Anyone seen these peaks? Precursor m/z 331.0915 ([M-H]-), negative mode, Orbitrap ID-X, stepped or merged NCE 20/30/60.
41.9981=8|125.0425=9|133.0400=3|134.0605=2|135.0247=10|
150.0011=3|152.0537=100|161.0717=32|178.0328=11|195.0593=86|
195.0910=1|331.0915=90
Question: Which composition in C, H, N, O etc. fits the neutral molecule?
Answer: C17H17FN2O2S
Question: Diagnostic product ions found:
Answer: 41.9981 = cyanate
Question: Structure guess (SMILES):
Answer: NC(=O)c1c(NC(=O)Cc2ccc(F)cc2)sc2c1CCCC2
